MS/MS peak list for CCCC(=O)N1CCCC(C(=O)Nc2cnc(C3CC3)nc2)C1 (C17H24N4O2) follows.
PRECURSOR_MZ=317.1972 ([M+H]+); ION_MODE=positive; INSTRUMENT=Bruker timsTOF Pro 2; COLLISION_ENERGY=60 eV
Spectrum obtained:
high: m/z 84.0820; 136.0877; 112.0768; 108.0571
mid: m/z 162.0674; 134.0724; 107.0614; 148.0875; 134.0356; 109.0775; 80.0505
low: m/z 121.0766; 81.0458; 106.0415; 135.0923; 119.0610; 110.0610; 218.1293; 79.0300; 94.0662
Collision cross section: 179.6
